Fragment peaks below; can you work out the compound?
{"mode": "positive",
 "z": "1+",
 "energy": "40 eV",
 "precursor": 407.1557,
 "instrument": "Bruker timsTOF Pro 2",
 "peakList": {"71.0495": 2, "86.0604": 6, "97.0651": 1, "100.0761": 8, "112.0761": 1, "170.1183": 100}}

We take [M+H]+, so the intact neutral weighs 407.1557 - 1.0073 = 406.1484 Da.
Elemental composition C19H23FN4O3S (+2.3 ppm, RDBE 10), picked from 160 formulas within 10 ppm.
Annotated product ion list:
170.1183 C9H16NO2+, loss of C10H8FN3OS
100.0761 C5H10NO+, loss of C14H14FN3O2S; methylene-morpholinium
86.0604 C4H8NO+, loss of C15H16FN3O2S
Matched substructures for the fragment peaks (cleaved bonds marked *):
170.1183 *CN1CCOC2(CCCOC2)C1
We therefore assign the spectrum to O=C(NCc1ccc(F)cc1)c1nnc(CN2CCOC3(CCCOC3)C2)s1, a compound of formula C19H23FN4O3S.
